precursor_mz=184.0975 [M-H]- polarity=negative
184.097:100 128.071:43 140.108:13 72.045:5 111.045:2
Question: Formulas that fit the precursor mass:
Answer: C9H15NO3 (-2.3 ppm)
Question: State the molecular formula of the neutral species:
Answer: C9H15NO3
Question: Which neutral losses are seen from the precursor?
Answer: CO2 (carbon dioxide) to 140.108
Question: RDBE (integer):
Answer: 3
Question: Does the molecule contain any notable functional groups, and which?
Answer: carboxylic acid; amide
Question: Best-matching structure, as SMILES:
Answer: C(=O)(CC)NC1CCC(C(=O)O)C1
Question: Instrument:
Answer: Orbitrap ID-X
Question: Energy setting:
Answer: NCE 20
